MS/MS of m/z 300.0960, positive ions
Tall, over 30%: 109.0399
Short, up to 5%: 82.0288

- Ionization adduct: [M+H]+
- So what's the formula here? C13H12F3N3O2
- What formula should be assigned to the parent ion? C13H13F3N3O2+
- Name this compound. N-[2-(2,2-difluoroethoxy)-4-fluorophenyl]-1-methyl-1H-pyrazole-4-carboxamide
- Proposed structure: Cn1cc(C(=O)Nc2ccc(F)cc2OCC(F)F)cn1
- Instrument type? Bruker timsTOF Pro 2
- Energy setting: 40 eV
- CCS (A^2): 160.3
